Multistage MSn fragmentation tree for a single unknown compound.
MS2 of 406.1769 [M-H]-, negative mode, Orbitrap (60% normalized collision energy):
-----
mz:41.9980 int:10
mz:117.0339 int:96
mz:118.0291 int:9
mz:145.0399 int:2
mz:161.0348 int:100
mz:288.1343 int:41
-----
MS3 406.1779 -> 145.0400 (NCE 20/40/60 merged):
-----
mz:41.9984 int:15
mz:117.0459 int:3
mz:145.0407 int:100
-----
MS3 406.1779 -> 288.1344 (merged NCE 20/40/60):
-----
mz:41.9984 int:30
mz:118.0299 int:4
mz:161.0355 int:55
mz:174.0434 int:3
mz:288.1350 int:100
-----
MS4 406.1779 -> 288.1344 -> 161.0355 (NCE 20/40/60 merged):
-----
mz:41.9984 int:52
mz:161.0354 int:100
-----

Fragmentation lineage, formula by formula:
C23H24N3O4- -(C15H19NO3)-> C8H5N2O-
C23H24N3O4- -(C8H6O)-> C15H18N3O3- -(C7H13NO)-> C8H5N2O2-
formula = C23H25N3O4
smiles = O=C(Nc1ccccc1C(=O)NCCCN1CCOCC1)c1cc2ccccc2o1
